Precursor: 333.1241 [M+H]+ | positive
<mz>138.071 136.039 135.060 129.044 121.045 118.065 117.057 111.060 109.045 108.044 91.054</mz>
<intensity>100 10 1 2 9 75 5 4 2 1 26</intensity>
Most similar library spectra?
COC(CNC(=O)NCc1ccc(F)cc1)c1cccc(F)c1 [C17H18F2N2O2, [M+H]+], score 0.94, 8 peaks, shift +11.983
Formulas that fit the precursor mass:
C17H17FN2O4 (-1.2 ppm), C20H16N2O3 (+2.2 ppm), C17H23ClF2S (-2.7 ppm), C15H17ClN6O (+4.8 ppm), C11H21N6O2PS (-4.8 ppm); 39 CHNOPSFCl formulas within 5 ppm
Proposed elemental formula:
C17H17FN2O4
Main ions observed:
138.071 C8H9FN+, 136.039 C7H6NO2+, 121.045 C8H6F+, 118.065 C8H8N+, 91.054 C7H7+
List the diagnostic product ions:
109.045 = fluorobenzyl, 91.054 = benzyl/tropylium
Structural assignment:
COC(CNC(=O)Nc1ccc2c(c1)OCO2)c1cccc(F)c1
MS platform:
Orbitrap ID-X
Energy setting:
NCE 60
